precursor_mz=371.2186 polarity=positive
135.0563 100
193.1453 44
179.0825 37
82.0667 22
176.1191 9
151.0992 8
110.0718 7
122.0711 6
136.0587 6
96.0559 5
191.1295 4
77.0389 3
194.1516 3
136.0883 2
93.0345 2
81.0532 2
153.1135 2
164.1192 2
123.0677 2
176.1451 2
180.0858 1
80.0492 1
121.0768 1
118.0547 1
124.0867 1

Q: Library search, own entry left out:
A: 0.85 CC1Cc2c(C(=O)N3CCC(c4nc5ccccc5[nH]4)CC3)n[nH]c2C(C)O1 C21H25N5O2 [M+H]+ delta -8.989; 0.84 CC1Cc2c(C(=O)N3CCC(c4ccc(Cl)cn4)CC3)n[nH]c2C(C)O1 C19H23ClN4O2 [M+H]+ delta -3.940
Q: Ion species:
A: [M+H]+
Q: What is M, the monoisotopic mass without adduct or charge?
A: 370.2117
Q: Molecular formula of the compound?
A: C19H26N6O2
Q: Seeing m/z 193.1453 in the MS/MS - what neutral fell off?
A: C9H10N2O2
Q: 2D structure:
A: CC1Cc2c(C(=O)N3CCC(c4nncn4C4CC4)CC3)n[nH]c2C(C)O1
Q: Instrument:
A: Bruker timsTOF Pro 2
Q: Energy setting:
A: 60 eV
Q: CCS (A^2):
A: 193.0
